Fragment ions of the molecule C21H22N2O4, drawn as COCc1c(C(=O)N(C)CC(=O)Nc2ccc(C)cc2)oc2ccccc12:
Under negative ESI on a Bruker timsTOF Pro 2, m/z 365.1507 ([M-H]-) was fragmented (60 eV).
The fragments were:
(93.0350 10)
(101.0403 63)
(106.0667 63)
(117.0352 33)
(129.0352 78)
(131.0494 3)
(133.0653 6)
(143.0485 9)
(145.0296 14)
(145.0653 5)
(158.0624 2)
(170.0610 7)
(184.0403 100)
(185.0476 3)
(187.0397 2)
(188.0598 11)
